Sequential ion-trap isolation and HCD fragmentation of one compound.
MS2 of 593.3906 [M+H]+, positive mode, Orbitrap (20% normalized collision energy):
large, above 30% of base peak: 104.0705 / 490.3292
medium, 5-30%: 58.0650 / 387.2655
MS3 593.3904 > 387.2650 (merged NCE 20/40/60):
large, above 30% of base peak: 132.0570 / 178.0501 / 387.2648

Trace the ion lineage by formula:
C31H53N4O7+ -(C8H18N2O4)-> C23H35N2O3+
Molecular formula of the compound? C31H52N4O7
Give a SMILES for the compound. C(=O)(CN(C)C)OCC(NC(=O)CCCCCCCCCCCCC)C(OC(=O)CN(C)C)c1ccc([N+](=O)[O-])cc1
